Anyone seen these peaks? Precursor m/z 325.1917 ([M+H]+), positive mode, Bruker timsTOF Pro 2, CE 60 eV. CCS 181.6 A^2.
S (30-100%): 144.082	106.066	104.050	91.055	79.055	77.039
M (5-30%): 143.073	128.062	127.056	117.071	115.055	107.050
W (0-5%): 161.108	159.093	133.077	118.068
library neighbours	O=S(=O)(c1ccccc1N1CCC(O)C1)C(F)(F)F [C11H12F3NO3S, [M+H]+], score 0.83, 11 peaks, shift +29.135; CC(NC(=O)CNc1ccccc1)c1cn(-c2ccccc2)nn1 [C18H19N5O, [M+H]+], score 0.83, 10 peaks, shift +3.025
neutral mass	324.1838
formula	C20H24N2O2
precursor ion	C20H25N2O2+
groups	amide; aniline nitrogen; benzene ring; pyrrolidine
smiles	CCOC(C(=O)NC1CCN(c2ccccc2)C1)c1ccccc1
name	2-ethoxy-2-phenyl-N-(1-phenylpyrrolidin-3-yl)acetamide
